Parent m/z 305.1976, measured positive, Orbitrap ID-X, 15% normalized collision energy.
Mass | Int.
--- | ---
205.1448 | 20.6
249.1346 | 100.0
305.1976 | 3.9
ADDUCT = [M+H]+
NEUTRAL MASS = 304.1899
FORMULA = C16H24N4O2
PRECURSOR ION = C16H25N4O2+
SMILES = CN(C(=O)OC(C)(C)C)C1CN(c2cc3c(nn2)CCC3)C1
